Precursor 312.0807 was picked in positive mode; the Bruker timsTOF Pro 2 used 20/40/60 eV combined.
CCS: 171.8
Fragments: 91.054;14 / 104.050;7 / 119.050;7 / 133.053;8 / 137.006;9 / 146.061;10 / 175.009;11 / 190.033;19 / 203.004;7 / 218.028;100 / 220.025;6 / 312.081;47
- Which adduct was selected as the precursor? [M+H]+
- Best-fit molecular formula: C16H13N3O2S
- Predicted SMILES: COc1ccccc1-c1nc(C(=O)Nc2ccccn2)cs1
- What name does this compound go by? 2-(2-methoxyphenyl)-N-(pyridin-2-yl)-1,3-thiazole-4-carboxamide
